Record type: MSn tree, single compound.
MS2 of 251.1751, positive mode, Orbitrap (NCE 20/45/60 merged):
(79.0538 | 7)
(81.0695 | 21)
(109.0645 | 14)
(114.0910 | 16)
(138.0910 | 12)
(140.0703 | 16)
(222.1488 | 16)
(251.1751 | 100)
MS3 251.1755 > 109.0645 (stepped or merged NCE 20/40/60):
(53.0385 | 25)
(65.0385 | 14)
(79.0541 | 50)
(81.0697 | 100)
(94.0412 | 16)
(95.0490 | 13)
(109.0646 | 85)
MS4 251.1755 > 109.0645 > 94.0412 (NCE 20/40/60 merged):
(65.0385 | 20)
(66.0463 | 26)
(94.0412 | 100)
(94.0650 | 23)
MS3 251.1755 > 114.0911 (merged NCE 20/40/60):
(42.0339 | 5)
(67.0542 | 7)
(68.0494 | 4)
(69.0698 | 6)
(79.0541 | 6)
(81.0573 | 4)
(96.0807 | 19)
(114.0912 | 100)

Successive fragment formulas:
C14H23N2O2+ -(C7H14N2O)-> C7H9O+ -(CH3)-> C6H6O+
C14H23N2O2+ -(C8H11NO)-> C6H12NO+
Q: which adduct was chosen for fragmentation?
[M+H]+
Neutral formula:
C14H22N2O2
Compound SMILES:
O=C(C1CC12CCNCC2)N1CC2CCC(C1)O2
